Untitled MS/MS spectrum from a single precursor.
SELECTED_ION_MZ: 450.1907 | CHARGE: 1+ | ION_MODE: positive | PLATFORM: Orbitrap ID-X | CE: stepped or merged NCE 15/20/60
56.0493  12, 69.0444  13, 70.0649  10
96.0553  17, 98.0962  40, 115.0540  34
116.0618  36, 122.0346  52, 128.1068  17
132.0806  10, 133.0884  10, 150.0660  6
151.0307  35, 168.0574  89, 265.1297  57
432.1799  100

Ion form [M+H]+; neutral M computed as 450.1907 - 1.0073 = 449.1834.
Of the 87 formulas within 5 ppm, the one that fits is C21H28ClN5O4 (+1.0 ppm, RDBE 10).
Fragment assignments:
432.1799 C21H27ClN5O3+, loss of water (H2O)
265.1297 C12H17N4O3+, loss of C9H12ClNO
168.0574 C9H11ClN+, loss of C12H18N4O4
151.0307 C9H8Cl+, loss of C12H21N5O4
122.0346 C5H4N3O+, loss of C16H25ClN2O3
116.0618 C9H8+, loss of C12H21ClN5O4
98.0962 C6H12N+, loss of C15H17ClN4O4
Annotated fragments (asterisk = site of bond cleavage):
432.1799 *C(C)(CNC(=O)Nc1cnn(CC(=O)N2CC(C)OC(C)C2)c1)c1cccc(Cl)c1
265.1297 *C(=O)Nc1cnn(CC(=O)N2CC(C)OC(C)C2)c1
168.0574 *NCC(*)(C)c1cccc(Cl)c1
151.0307 *CC(*)(C)c1cccc(Cl)c1
All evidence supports C21H28ClN5O4 with the connectivity O=C(Cn1cc(NC(=O)NCC(C)(O)c2cccc(Cl)c2)cn1)N1CC(C)OC(C)C1.
